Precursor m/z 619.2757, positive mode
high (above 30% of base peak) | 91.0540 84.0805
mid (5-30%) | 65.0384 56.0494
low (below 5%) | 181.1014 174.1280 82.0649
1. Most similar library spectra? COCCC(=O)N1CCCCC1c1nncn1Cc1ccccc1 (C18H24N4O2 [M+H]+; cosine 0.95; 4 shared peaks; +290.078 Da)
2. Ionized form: [M+H]+
3. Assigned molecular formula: C33H38N4O8
4. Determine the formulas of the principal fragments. 91.0540 C7H7+; 84.0805 C5H10N+; 56.0494 C3H6N+
5. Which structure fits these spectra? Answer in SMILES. O=C(CCC(NC(=O)OCc1ccccc1)C(=O)O)NCCCCC(NC(=O)OCc1ccccc1)C(=O)Nc1ccccc1
6. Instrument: Orbitrap ID-X
7. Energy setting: 60% (normalized)
